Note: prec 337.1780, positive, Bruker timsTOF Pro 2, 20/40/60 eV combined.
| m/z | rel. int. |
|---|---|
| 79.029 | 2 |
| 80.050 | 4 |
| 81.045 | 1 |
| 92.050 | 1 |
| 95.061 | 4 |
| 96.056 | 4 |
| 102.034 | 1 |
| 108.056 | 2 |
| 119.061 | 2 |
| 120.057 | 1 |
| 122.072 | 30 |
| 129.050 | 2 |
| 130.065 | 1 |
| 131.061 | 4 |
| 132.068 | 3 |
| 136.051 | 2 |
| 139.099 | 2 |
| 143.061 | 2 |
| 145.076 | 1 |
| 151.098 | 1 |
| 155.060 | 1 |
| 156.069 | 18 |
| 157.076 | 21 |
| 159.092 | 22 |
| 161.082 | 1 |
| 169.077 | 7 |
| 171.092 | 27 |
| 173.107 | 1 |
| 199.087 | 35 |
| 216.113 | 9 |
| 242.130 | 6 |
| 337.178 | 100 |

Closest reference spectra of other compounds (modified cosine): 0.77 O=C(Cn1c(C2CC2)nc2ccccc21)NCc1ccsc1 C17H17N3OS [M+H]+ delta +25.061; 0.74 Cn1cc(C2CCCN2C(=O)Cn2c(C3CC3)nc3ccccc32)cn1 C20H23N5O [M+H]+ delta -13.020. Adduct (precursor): [M+H]+. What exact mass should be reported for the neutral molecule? 336.1699. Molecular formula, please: C18H20N6O. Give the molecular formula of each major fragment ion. 216.113 C12H14N3O+, 199.087 C12H11N2O+, 171.092 C11H11N2+, 169.077 C11H9N2+, 159.092 C10H11N2+, 157.076 C10H9N2+, 156.069 C10H8N2+, 122.072 C6H8N3+. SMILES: O=C(Cn1c(C2CC2)nc2ccccc21)NCCNc1ncccn1.
